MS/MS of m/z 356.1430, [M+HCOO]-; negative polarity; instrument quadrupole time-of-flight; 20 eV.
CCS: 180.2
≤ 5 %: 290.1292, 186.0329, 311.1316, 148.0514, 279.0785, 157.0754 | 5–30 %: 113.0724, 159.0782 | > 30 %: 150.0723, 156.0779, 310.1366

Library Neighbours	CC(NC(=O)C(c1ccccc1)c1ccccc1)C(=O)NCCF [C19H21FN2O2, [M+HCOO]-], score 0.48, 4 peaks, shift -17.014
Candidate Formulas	C15H19F2N3O2 (+0.8 ppm), C13H24F2NO3P (-4.5 ppm), C18H18FN3O (+4.5 ppm), C8H16F3N9O (+5.8 ppm), C11H15F2N9 (+9.5 ppm); 28 CHNOPSFCl formulas within 10 ppm
Formula	C15H19F2N3O2
Smiles	CC(=O)NC1CN(C(=O)NCC(C)c2ccc(F)cc2F)C1
Name	N-[2-(2,4-difluorophenyl)propyl]-3-acetamidoazetidine-1-carboxamide
